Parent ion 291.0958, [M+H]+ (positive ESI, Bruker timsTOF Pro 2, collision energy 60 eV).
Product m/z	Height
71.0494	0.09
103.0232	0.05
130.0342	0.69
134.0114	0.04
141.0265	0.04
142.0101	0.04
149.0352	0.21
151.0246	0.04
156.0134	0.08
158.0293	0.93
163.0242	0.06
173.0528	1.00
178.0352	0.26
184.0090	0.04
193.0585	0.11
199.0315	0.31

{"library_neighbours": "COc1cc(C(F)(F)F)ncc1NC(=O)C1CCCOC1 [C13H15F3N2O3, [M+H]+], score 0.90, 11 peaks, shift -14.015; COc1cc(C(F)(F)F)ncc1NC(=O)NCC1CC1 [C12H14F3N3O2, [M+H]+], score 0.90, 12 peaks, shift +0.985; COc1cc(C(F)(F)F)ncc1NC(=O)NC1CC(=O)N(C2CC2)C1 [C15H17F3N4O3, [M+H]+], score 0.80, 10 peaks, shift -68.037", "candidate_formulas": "C14H17ClF2O2 (0.0 ppm), C12H13F3N2O3 (+2.4 ppm), C10H18F3O4P (-3.3 ppm), C10H18N4O2S2 (+4.8 ppm), C7H16F2N4O4S (+8.6 ppm); 42 CHNOPSFCl formulas within 10 ppm", "formula": "C12H13F3N2O3", "fragments": "199.0315 C8H5F2N2O2+, 193.0585 C7H8F3N2O+, 178.0352 C6H5F3N2O+, 156.0134 C6H2F2N2O+, 71.0494 C4H7O+", "smiles": "COc1cc(C(F)(F)F)ncc1NC(=O)C1CCCO1"}
